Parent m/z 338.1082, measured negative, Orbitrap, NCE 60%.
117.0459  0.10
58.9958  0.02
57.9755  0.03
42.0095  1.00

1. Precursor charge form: [M-H]-
2. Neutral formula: C17H17N5OS
3. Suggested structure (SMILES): Cc1cccc(NC(=O)CCSc2nnnn2-c2ccccc2)c1
4. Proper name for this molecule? N-(3-methylphenyl)-3-[(1-phenyl-1H-tetraazol-5-yl)sulfanyl]propanamide
